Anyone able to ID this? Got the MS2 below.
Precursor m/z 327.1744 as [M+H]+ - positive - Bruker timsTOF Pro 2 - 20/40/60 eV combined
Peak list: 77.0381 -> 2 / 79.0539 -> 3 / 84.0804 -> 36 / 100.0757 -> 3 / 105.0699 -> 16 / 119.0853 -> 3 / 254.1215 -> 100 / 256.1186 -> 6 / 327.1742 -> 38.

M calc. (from [M+H]+): 327.1744 - 1.0073 = 326.1671 Da
10 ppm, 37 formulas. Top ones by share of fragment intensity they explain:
C14H20F2N6O +1.4 ppm, 97%
C16H26N2O3S +2.2 ppm, 95%
C17H19FN6 +4.9 ppm, 95%
C9H23FN8O2S +6.9 ppm, 85%
Candidates C16H26N2O3S and C14H20F2N6O explain the spectrum equally; C16H26N2O3S is correct (+2.2 ppm, RDBE 5).
Observed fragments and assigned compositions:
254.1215 C13H20NO2S+, loss of C3H7NO
105.0699 C8H9+, loss of C8H18N2O3S
100.0757 C5H10NO+, loss of C11H17NO2S
84.0804 C5H10N+, loss of C11H17NO3S
Annotated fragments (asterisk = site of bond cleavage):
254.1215 *CN(CC)CCS(=O)(=O)c1cc(C)ccc1C
105.0699 *c1cc(C)ccc1C
100.0757 *CN(CC)CC(*)=O
84.0804 *CCN(C*)CC
In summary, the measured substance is CCNC(=O)CN(CC)CCS(=O)(=O)c1cc(C)ccc1C, of composition C16H26N2O3S.
